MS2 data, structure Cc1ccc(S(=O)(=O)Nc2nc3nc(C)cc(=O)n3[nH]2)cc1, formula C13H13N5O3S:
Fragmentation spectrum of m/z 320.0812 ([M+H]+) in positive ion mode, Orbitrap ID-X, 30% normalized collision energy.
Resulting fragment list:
155.0161|1.00
119.0603|0.76
165.0646|0.68
320.0813|0.59
109.0647|0.46
91.0542|0.15
131.0603|0.05
254.1039|0.05
137.0584|0.04
278.0710|0.03
226.1089|0.03
166.0725|0.02
